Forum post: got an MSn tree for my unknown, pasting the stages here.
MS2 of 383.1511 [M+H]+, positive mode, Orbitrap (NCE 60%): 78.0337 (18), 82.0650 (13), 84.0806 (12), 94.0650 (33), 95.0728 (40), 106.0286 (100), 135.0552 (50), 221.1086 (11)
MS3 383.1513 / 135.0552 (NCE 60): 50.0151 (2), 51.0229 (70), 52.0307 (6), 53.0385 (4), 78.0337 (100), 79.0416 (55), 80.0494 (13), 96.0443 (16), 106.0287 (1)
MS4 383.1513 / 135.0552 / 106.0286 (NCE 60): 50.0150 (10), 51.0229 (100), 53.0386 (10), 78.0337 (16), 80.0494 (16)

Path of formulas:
C20H20FN4O3+, minus C13H13FN2O2 gives C7H7N2O+, minus CH3N gives C6H4NO+
Formula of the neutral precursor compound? C20H19FN4O3. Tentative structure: O=C(NCC(=O)N1CCC(c2noc3cc(F)ccc23)CC1)c1cccnc1.
